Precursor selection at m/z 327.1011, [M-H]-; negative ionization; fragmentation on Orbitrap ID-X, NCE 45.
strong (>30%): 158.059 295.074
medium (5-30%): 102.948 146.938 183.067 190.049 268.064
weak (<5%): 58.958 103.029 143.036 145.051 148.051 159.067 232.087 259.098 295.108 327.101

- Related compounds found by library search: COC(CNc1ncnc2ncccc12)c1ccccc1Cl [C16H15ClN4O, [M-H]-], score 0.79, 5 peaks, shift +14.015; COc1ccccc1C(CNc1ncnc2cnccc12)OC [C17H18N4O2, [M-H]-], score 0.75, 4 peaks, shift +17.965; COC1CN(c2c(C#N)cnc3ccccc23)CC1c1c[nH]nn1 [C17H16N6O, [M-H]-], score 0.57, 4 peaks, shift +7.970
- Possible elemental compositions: C17H17ClN4O (-2.2 ppm), C13H23F2O3PS (+3.1 ppm), C14H17FN2O6 (+4.0 ppm), C18H20N2S2 (+4.8 ppm); 35 CHNOPSFCl formulas within 5 ppm
- Which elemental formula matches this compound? C17H17ClN4O
- What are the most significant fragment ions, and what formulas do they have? 295.074 C16H12ClN4-, 268.064 C15H11ClN3-, 183.067 C10H7N4-, 159.067 C8H7N4-, 158.059 C8H6N4-
- Losses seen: CH4O (methanol) to 295.074
- Resolved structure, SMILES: COC(C)(CNc1ncnc2cnccc12)c1cccc(Cl)c1
